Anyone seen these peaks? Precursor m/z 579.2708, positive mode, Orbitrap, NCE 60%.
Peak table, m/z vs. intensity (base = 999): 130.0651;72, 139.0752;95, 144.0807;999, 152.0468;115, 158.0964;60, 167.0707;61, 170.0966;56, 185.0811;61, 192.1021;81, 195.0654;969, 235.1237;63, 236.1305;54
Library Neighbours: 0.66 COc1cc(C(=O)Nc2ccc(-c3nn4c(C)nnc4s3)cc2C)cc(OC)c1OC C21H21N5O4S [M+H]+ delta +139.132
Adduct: [M+H]+
Formula: C32H38N2O8
Class: Yohimbine alkaloids
Np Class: Alkaloids / Tryptophan alkaloids / Yohimbine-like alkaloids
Smiles: COC(=O)C1C2CC3c4[nH]c5ccccc5c4CCN3CC2CC(OC(=O)c2cc(OC)c(OC)c(OC)c2)C1OC
Name: Deserpidine
Main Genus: Rauvolfia
